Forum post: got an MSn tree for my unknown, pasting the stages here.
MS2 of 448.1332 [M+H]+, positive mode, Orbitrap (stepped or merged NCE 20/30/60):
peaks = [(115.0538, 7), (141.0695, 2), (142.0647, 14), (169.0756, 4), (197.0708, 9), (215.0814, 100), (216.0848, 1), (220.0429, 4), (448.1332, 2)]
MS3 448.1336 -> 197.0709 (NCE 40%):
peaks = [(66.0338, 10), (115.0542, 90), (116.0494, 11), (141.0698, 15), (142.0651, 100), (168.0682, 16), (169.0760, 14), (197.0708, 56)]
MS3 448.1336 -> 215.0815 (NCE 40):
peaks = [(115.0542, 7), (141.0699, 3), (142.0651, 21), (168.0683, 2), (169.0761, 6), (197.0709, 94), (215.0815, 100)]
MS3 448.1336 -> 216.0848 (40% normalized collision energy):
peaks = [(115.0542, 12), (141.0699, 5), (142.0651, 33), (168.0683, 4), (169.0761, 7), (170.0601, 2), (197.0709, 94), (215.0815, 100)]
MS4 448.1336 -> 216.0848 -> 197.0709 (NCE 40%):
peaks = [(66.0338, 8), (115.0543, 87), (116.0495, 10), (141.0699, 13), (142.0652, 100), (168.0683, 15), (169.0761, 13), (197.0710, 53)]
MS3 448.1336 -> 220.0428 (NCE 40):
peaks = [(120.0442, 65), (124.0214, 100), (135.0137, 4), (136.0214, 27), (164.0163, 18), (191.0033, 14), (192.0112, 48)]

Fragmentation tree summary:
C24H22N3O4S+ -(C12H13NO3S)-> C12H9N2O+
C24H22N3O4S+ -(C13H12N2O2)-> C11H10NO2S+
Formula	C24H21N3O4S
Class	Benzenoids > Naphthalenes
Smiles	CCOc1c(C(=O)OC)sc2ccc(NC(=O)c3[nH]nc4c3CCc3ccccc3-4)cc12
Name	METHYL 5-{1H,4H,5H-BENZO[G]INDAZOLE-3-AMIDO}-3-ETHOXY-1-BENZOTHIOPHENE-2-CARBOXYLATE
